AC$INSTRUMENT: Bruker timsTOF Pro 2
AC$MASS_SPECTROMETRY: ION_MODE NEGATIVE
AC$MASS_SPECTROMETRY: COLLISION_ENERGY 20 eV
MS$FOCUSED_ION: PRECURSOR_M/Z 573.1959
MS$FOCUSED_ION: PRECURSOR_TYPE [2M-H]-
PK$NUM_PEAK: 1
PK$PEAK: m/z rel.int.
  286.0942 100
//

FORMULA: C13H13N5O3
FRAGMENTS: 286.0942 C13H12N5O3-
GROUPS: carboxylic acid, amide, benzene ring, pyrrolidine
SMILES: O=C(O)C1CCN(C(=O)c2ccc(-n3cnnn3)cc2)C1
